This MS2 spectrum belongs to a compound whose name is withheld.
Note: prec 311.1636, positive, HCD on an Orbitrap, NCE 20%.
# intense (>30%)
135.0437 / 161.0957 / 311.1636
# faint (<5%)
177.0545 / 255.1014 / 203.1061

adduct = [M+H]+
formula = C20H22O3
groups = ketone, methoxy, benzene ring
name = Avobenzone
smiles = COc1ccc(C(=O)CC(=O)c2ccc(C(C)(C)C)cc2)cc1
